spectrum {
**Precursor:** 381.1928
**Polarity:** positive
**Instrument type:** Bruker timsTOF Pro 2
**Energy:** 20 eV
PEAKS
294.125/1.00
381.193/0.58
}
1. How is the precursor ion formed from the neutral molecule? [M+H]+
2. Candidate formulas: C14H30ClN6O2P (-0.3 ppm), C21H24N4O3 (+1.8 ppm), C16H24F4N4O2 (+5.2 ppm), C14H29N4O6P (+8.0 ppm), C18H26ClFN6 (-9.5 ppm); 68 CHNOPSFCl formulas within 10 ppm
3. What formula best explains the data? C21H24N4O3
4. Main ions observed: 294.125 C17H16N3O2+
5. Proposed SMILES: Cc1ccc(C(=O)N2CCOCC2)cc1NC(=O)c1ccc(NC2CC2)nc1
